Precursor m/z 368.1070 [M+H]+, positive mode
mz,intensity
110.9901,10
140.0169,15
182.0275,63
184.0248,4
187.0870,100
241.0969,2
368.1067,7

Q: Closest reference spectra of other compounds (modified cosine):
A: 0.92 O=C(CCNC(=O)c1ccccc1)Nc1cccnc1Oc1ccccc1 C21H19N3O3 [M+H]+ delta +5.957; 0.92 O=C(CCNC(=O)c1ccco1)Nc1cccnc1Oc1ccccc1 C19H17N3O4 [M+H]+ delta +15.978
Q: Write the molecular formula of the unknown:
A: C19H17N3O3S
Q: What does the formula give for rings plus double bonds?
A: 13
Q: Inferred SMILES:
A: c1(Oc2ccccc2)ncccc1NC(=O)CCNC(=O)c1cccs1
Q: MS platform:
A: Bruker timsTOF Pro 2
Q: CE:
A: 20 eV
Q: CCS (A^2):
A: 186.3
